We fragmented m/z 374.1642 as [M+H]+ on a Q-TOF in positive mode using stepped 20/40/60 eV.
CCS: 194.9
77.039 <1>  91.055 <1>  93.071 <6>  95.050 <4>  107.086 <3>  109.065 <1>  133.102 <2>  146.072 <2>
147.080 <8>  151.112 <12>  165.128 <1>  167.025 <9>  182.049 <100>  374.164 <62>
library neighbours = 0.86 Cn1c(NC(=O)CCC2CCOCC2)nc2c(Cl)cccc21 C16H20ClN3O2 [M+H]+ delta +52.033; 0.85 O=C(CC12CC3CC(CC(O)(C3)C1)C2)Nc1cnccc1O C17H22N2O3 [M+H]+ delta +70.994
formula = C20H24ClN3O2
fragments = 182.049 C8H9ClN3+; 167.025 C10H3N2O+; 151.112 C10H15O+
name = N-(5-chloro-1-methyl-1H-1,3-benzodiazol-2-yl)-2-(3-hydroxyadamantan-1-yl)acetamide
smiles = Cn1c(NC(=O)CC23CC4CC(CC(O)(C4)C2)C3)nc2cc(Cl)ccc21
